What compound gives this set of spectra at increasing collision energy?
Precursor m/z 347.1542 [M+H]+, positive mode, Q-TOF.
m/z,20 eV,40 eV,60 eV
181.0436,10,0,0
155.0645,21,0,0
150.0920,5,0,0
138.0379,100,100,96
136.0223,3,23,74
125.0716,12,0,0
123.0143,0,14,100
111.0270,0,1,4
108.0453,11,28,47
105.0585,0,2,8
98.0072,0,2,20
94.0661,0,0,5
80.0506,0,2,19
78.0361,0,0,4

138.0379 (C7H8NS+) dominates at low energy and 123.0143 (C6H5NS+) at high energy.
formula	C17H22N4O2S
smiles	CC(C)Oc1ncccc1CNC(=O)NC(c1nccs1)C1CC1
